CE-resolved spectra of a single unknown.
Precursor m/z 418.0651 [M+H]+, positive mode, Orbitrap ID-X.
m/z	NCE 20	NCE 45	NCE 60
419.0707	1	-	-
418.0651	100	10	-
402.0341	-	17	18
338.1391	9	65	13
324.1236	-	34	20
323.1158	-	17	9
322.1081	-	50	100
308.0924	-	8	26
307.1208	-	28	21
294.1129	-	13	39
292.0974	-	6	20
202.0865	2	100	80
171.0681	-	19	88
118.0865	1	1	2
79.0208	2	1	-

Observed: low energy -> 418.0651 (C20H21BrNO4+) base peak; high energy -> 322.1081 (C19H16NO4+) base peak.
For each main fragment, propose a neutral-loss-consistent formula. 402.0341 C19H17BrNO4+, 338.1391 C20H20NO4+, 324.1236 C19H18NO4+, 323.1158 C19H17NO4+, 322.1081 C19H16NO4+, 307.1208 C19H17NO3+, 294.1129 C18H16NO3+, 292.0974 C18H14NO3+. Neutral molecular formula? C20H20BrNO4. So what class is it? Isoquinolines and derivatives / Benzylisoquinolines. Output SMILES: COc1cc(Br)c(Cc2nccc3cc(OC)c(OC)cc23)cc1OC.
